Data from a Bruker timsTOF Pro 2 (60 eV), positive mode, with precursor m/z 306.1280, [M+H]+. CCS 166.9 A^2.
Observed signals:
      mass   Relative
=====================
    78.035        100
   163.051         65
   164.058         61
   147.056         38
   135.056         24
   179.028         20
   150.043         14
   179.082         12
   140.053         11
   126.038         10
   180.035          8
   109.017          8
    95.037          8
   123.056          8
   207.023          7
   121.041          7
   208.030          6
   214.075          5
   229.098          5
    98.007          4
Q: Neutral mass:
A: 305.1198
Q: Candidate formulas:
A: C10H22F2NO5P (+1.2 ppm), C14H24ClNO2S (-3.0 ppm), C15H19N3O2S (+3.0 ppm); 41 CHNOPSFCl formulas within 10 ppm
Q: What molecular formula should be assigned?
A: C15H19N3O2S
Q: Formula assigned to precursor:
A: C15H20N3O2S+
Q: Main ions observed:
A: 179.028 C8H7N2OS+, 164.058 C8H8N2O2+, 163.051 C8H7N2O2+, 150.043 C7H6N2O2+, 147.056 C8H7N2O+, 140.053 C7H10NS+, 135.056 C7H7N2O+, 78.035 C5H4N+
Q: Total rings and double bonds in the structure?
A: 8
Q: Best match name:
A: 4-tert-butyl-N-(3-methoxypyridin-2-yl)-N-methyl-1,3-thiazole-5-carboxamide
Q: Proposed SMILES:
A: CC(C)(C)c1ncsc1C(=O)N(C)c1ncccc1OC
